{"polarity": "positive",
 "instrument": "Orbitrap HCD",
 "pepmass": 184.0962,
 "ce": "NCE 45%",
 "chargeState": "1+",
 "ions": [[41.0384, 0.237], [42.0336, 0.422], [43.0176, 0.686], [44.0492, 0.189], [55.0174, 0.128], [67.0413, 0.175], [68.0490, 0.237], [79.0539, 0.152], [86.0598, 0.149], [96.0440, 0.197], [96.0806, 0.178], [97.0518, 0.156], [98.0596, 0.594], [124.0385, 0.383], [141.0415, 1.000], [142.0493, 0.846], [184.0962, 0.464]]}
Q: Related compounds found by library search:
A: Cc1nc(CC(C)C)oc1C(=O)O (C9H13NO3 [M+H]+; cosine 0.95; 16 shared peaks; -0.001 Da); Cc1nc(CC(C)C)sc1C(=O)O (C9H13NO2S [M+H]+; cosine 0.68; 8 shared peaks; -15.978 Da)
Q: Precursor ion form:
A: [M+H]+
Q: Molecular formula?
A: C9H13NO3
Q: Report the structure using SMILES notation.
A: O=C(O)C1CC(=O)N(CC2CC2)C1
Q: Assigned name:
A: 1-(cyclopropylmethyl)-5-oxopyrrolidine-3-carboxylic acid
